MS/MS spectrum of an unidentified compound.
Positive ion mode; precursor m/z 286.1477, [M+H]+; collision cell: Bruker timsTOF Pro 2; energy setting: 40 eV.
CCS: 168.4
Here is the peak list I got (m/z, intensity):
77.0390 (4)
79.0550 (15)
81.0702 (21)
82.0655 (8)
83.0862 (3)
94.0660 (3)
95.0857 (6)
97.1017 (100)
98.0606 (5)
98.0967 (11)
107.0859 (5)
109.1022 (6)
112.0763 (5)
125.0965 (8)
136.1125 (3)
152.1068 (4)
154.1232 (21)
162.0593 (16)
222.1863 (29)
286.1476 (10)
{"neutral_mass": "285.1399", "precursor_ion": "C14H24NO3S+", "fragments": "222.1863 C14H24NO+, 97.1017 C7H13+, 81.0702 C6H9+", "neutral_losses": "O2S (sulfur dioxide) to 222.1863", "formula": "C14H23NO3S", "rdbe": "4", "groups": "amide; sulfone", "smiles": "O=C(C1CCCC1(C)C)N1CC(C2CS(=O)(=O)C2)C1"}
